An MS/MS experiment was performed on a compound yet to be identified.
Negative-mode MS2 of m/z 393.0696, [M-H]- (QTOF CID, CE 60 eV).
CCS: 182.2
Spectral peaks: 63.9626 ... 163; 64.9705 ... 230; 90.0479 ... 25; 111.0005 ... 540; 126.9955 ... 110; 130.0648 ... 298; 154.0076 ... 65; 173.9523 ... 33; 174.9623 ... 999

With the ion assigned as [M-H]-, the free molecule has mass 393.0696 + 1.0073 = 394.0769.
Elemental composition C18H19ClN2O4S (+3.7 ppm, RDBE 10), picked from 211 formulas within 10 ppm.
Interpretation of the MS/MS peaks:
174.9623 C6H4ClO2S-, loss of C12H14N2O2
130.0648 C9H8N-, loss of C9H10ClNO4S
111.0005 C6H4Cl-, loss of C12H14N2O4S
64.9705 HO2S-, loss of C18H17ClN2O2
63.9626 O2S-, loss of C18H18ClN2O2
With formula C18H19ClN2O4S, the structure that explains the spectrum is C(c1ccc(C(=O)O)cc1)N1CCN(S(=O)(=O)c2cccc(Cl)c2)CC1.
